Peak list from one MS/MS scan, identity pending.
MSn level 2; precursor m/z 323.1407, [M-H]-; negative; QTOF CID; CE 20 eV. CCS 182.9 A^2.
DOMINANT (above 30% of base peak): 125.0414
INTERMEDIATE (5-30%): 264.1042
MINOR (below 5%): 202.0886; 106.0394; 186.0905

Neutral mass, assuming [M-H]-: 323.1407 + 1.0073 = 324.1480 Da.
Elemental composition C16H21FN2O4 (-1.7 ppm, RDBE 7), picked from 41 formulas within 10 ppm.
Which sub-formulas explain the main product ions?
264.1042 C14H15FNO3-, loss of C2H5NO
125.0414 C7H6FO-, loss of C9H14N2O3
Verdict: Cc1ccc(F)c(OCC(=O)N2CCCC(O)(CC(N)=O)C2)c1 (formula C16H21FN2O4).
